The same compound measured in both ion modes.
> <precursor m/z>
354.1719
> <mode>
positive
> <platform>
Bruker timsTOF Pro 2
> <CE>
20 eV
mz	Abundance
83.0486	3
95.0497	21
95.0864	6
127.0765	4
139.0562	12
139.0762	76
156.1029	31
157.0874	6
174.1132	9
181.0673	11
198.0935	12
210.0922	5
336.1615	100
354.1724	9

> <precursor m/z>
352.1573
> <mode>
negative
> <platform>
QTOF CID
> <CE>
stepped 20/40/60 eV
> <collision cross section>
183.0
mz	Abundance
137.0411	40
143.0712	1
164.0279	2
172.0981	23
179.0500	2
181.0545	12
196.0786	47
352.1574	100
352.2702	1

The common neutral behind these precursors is 353.1646 from 354.1719 as [M+H]+, 353.1646 from 352.1573 as [M-H]-.
{"formula": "C18H24FNO5", "fragments": "from the [M+H]+ precursor, 336.1615 C18H23FNO4+; 198.0935 C10H13FNO2+; 181.0673 C10H10FO2+; 156.1029 C8H14NO2+; 139.0562 C8H8FO+", "smiles": "COc1ccc(CCC(=O)NCC(C(=O)O)C2CCOCC2)cc1F", "name": "3-[3-(3-fluoro-4-methoxyphenyl)propanamido]-2-(oxan-4-yl)propanoic acid"}
